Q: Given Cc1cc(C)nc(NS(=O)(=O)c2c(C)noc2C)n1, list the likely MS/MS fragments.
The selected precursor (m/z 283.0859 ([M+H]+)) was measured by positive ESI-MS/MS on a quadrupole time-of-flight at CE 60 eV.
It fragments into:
66.0342 6 C4H4N+
67.0295 18
68.0500 8 C4H6N+
78.0335 9 C5H4N+
80.0491 14 C5H6N+
81.0447 7
81.0469 3
81.0576 2
95.0604 100 C5H7N2+
96.0686 55
97.0665 2
107.0595 28 C6H7N2+
122.0696 3 C6H8N3+
123.0756 10
123.0808 4
124.0870 5 C6H10N3+
